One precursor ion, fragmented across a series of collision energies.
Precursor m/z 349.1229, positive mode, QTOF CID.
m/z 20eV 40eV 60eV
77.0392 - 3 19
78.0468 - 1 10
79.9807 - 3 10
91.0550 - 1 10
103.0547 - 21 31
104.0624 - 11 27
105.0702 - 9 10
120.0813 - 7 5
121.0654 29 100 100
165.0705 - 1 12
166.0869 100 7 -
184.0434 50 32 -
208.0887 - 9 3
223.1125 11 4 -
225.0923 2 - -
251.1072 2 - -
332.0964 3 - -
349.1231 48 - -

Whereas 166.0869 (C9H12NO2+) is the most intense fragment under gentle conditions, 121.0654 (C8H9O+) prevails under harsh ones.
Adduct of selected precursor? [M+H]+
Formula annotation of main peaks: 223.1125 C16H15O+, 184.0434 C8H10NO2S+, 166.0869 C9H12NO2+, 121.0654 C8H9O+, 105.0702 C8H9+, 104.0624 C8H8+, 103.0547 C8H7+, 91.0550 C7H7+
Which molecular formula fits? C17H20N2O4S
Canonical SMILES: c1cc(OC)ccc1CC(=O)NC(C)c1cccc(S(N)(=O)=O)c1
